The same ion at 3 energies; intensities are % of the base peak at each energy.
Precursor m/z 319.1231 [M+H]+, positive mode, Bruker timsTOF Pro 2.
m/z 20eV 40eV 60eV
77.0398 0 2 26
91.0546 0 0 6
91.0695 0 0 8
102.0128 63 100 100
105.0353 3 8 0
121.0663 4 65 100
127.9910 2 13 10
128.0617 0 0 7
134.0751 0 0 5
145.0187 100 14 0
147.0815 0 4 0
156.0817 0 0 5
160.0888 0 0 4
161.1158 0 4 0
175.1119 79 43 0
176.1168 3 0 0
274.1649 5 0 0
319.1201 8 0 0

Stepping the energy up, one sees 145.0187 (C3H5N4OS+) lose its lead to 102.0128 (C2H4N3S+).
Which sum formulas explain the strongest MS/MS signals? 175.1119 C12H15O+, 145.0187 C3H5N4OS+, 127.9910 C3H2N3OS+, 121.0663 C8H9O+, 102.0128 C2H4N3S+, 77.0398 C6H5+. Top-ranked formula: C15H18N4O2S. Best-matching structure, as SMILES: COc1ccc(C2(NC(=O)Nc3nncs3)CCCC2)cc1.
